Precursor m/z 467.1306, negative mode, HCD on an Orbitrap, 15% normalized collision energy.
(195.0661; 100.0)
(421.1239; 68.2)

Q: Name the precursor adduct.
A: [M+HCOO]-
Q: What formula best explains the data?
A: C19H22N2O9
Q: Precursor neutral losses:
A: CH2O2 (formic acid from the adduct) to 421.1239
Q: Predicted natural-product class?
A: Carbohydrates; Nucleosides
Q: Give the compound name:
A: kipukasin D
Q: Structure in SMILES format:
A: COc1cc(C)c(C(=O)OC2C(CO)OC(n3ccc(=O)[nH]c3=O)C2O)c(OC)c1
